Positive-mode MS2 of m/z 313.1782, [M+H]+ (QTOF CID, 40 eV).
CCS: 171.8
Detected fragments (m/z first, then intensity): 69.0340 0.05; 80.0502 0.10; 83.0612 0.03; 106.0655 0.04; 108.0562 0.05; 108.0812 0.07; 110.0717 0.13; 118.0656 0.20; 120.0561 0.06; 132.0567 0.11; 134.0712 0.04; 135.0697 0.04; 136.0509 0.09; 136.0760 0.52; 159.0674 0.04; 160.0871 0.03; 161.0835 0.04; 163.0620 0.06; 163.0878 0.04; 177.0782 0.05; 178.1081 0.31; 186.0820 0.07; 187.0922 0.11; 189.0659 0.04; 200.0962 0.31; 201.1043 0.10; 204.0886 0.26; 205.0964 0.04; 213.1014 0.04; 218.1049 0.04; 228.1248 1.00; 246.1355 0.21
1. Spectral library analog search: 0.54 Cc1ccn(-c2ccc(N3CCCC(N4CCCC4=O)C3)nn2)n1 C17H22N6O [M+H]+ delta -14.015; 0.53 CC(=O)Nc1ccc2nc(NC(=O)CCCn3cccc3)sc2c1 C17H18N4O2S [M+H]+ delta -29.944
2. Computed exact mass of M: 312.1699
3. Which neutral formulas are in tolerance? C16H20N6O (+3.4 ppm), C11H26FN4O3P (-5.5 ppm), C11H20F4N6 (+7.6 ppm), C15H24N2O5 (+7.7 ppm); 30 CHNOPSFCl formulas within 10 ppm
4. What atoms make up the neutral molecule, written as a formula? C16H20N6O
5. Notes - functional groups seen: amide, pyrazole
6. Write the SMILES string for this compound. Cn1cc(-c2nn(C)cc2NC(=O)CCCn2cccc2)cn1
